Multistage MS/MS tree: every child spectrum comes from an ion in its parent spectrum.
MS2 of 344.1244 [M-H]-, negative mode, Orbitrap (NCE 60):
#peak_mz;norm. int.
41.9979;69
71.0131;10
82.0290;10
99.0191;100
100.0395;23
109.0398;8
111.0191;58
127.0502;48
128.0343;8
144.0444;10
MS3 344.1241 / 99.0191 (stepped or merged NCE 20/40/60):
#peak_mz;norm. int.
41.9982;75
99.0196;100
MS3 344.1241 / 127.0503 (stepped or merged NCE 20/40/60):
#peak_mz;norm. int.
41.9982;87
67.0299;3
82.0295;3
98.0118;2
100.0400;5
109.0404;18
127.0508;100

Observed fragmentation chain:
C17H18N3O5-, minus C14H15NO3 gives C3H3N2O2-
1. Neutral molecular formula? C17H19N3O5
2. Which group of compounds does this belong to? Organoheterocyclic compounds > Azolidines
3. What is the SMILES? COc1ccc2[nH]cc(CCN3C(=O)NC(CCC(=O)O)C3=O)c2c1
